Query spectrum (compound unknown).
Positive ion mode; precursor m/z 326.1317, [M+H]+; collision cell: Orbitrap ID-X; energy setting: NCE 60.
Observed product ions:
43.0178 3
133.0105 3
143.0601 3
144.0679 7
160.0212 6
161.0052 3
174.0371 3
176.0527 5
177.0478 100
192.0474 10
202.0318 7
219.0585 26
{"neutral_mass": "325.1249", "precursor_ion": "C18H20N3OS+", "formula": "C18H19N3OS", "smiles": "c1cc(C)ccc1NCc1nc2sc3c(c2c(=O)[nH]1)CCCC3"}
